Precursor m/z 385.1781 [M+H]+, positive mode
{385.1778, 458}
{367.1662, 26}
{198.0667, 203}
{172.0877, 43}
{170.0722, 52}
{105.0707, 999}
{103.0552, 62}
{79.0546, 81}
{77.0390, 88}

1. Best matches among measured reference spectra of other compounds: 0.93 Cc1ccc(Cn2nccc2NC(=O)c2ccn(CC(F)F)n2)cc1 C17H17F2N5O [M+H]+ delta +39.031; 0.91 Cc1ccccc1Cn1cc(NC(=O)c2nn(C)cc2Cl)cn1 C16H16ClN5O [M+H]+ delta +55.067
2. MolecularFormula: C22H20N6O
3. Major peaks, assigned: 198.0667 C11H8N3O+; 172.0877 C10H10N3+; 170.0722 C10H8N3+; 105.0707 C8H9+; 103.0552 C8H7+; 79.0546 C6H7+; 77.0390 C6H5+
4. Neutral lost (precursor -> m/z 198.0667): C11H13N3
5. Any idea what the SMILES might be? Cc1ccccc1Cn1ccc(NC(=O)c2ccc(Nc3ncccn3)cc2)n1
6. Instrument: Bruker timsTOF Pro 2
7. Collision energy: 20/40/60 eV combined
8. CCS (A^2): 202.3
